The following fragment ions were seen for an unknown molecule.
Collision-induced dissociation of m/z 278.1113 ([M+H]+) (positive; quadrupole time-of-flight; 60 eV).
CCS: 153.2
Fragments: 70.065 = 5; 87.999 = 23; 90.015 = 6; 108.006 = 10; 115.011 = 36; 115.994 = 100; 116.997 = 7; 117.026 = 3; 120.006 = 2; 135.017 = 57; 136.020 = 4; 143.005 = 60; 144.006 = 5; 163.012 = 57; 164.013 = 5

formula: C11H14F3N3O2
groups: amide; imidazole; trifluoromethyl
smiles: CCOC1CC(NC(=O)c2nc[nH]c2C(F)(F)F)C1
